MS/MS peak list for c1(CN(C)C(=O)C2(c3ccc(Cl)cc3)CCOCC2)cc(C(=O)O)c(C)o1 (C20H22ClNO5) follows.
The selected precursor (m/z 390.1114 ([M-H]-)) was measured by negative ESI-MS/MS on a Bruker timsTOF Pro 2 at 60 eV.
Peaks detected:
strong (>30%): 195.058 [C11H12ClO-] 93.034 [C6H5O-] 129.070 [C10H9-] 159.085
medium (5-30%): 193.043 [C11H10ClO-]
weak (<5%): 254.119 [C16H16NO2-] 299.112 [C18H18ClNO-] 390.109 [C20H21ClNO5-]
